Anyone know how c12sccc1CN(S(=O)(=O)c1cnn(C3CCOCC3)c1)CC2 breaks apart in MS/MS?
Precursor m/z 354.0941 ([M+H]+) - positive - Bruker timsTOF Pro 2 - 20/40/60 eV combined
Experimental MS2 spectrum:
strong (>30%): 270.037 354.095
medium (5-30%): 85.066 111.027 130.992 138.038 160.018 215.049
weak (<5%): 67.055 81.046 140.054 202.000 244.076
Collision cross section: 175.0
